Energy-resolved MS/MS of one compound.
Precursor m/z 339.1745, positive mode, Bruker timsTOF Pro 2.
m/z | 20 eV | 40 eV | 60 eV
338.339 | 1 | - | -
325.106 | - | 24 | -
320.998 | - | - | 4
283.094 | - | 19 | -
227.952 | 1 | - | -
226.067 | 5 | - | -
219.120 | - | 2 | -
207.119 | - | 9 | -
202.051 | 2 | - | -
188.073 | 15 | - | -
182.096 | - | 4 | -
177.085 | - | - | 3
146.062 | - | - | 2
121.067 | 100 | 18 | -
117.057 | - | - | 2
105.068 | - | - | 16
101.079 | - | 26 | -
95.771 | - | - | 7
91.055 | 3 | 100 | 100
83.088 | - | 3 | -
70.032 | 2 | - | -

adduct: [M+H]+
formula: C17H26N2O3S
smiles: COc1ccccc1CN(C1CC1)S(=O)(=O)N1CCCCCC1
